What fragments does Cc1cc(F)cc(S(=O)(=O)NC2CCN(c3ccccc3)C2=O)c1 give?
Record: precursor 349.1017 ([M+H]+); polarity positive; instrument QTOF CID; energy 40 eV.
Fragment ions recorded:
- 30-100%: 157.0123 [C7H6FOS+], 109.0452 [C7H6F+], 106.0654 [C7H8N+], 105.0577 [C7H7N+]
- 5-30%: 129.0175 [C6H6FS+], 146.0479 [C8H6N2O+], 104.0499 [C7H6N+], 130.0659, 132.0812 [C9H10N+], 160.0767, 174.0794, 83.0297, 131.0732 [C9H9N+], 109.0109 [C6H5S+], 155.0331, 123.0611
